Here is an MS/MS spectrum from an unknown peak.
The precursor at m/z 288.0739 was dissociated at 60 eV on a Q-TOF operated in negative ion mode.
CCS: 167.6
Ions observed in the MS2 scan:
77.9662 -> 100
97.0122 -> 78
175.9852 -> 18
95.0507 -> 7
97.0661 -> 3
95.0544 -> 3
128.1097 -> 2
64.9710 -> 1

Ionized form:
[M-H]-
Assigned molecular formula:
C12H19NO3S2
Propose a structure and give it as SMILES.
Cc1ccc(S(=O)(=O)NCC2CCCCC2O)s1
